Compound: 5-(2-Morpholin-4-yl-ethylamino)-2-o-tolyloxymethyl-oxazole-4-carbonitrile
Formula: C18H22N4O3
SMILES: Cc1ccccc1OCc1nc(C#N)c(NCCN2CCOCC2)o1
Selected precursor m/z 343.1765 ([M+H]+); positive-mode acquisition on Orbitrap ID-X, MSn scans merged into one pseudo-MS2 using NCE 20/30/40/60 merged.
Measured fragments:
# s (30-100%)
100.0754 [C5H10NO+] 114.0911 [C6H12NO+] 235.1189 [C11H15N4O2+] 343.1757 [C18H23N4O3+]
# m (5-30%)
42.0338 [C2H4N+] 56.0494 [C3H6N+] 70.0649 [C4H8N+] 84.0805 [C5H10N+] 86.0597 [C4H8NO+] 87.0676 91.0538 [C7H7+] 121.0645 [C8H9O+] 157.0970 229.0972 [C13H13N2O2+] 236.1269
# w (0-5%)
57.0571 [C3H7N+] 109.0645 [C7H9O+] 112.0755 [C6H10NO+] 158.0599 [C10H8NO+] 316.1653 [C17H22N3O3+]
